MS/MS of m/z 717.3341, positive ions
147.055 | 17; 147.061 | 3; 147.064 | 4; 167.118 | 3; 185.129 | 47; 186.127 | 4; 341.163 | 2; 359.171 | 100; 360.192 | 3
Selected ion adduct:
[2M+H]+
Formula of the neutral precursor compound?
C18H22N4O4
Major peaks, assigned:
185.129 C9H17N2O2+; 167.118 C9H15N2O+; 147.055 C8H7N2O+
2D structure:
CNC(=O)C12CCOCC1CN(C(=O)Cn1c(=O)[nH]c3ccccc31)C2
Instrument:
Bruker timsTOF Pro 2
Collision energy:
20/40/60 eV combined
Collision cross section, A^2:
268.4
